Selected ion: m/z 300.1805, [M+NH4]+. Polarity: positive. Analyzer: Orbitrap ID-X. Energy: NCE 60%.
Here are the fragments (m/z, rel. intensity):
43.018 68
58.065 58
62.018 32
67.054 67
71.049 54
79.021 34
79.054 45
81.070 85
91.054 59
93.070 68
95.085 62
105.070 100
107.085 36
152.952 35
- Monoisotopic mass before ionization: 282.1467
- Suggest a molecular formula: C15H22O5
- Annotated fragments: 105.070 C8H9+; 81.070 C6H9+; 43.018 C2H3O+
- Metabolite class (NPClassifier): Terpenoids; Sesquiterpenoids; Arteminisin
- Structure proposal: C1(C)C(=O)OC2OC3(C)CCC4C(C)CCC1C24OO3
- Compound: artemisinin
- What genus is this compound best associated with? Artemisia
